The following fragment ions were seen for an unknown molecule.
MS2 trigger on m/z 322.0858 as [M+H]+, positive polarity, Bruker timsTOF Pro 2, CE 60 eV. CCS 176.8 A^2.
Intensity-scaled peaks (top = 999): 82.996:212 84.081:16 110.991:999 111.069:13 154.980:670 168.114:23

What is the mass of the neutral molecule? 321.0783. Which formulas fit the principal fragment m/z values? 154.980 C6H3O3S+; 110.991 C5H3OS+; 82.996 C4H3S+. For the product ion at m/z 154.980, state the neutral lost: C8H13N3O. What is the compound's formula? C14H15N3O4S. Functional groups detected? carboxylic acid, amide, piperidine, thiophene. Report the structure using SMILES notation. Cc1noc(C2CCN(C(=O)c3ccc(C(=O)O)s3)CC2)n1.
